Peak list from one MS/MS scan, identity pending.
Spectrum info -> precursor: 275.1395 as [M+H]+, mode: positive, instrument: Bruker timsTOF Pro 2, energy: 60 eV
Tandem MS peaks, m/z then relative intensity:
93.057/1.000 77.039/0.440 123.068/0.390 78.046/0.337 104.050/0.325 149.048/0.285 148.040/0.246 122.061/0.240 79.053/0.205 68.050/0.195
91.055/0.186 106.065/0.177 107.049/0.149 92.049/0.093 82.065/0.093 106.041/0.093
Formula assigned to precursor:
C15H19N2O3+
Any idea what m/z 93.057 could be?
C6H7N+
Proposed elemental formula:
C15H18N2O3
Unsaturation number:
8
Identify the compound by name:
2-(3,5-dimethyl-1,2-oxazol-4-yl)-N-(2-methoxy-5-methylphenyl)acetamide
Structure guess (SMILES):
COc1ccc(C)cc1NC(=O)Cc1c(C)noc1C
